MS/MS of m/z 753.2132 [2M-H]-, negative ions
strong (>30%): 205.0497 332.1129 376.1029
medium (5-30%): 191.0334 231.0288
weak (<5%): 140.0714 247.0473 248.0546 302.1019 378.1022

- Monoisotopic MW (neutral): 377.1097
- Determine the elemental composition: C19H20FNO4S
- Product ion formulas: 376.1029 C19H19FNO4S-; 332.1129 C18H19FNO2S-; 191.0334 C11H8FS-
- Best-matching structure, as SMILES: Cc1cc(C(=O)N(CC(=O)O)C2CCOCC2)sc1-c1ccc(F)cc1
- Which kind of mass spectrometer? Bruker timsTOF Pro 2
- CE: 40 eV
- Collision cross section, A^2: 268.1
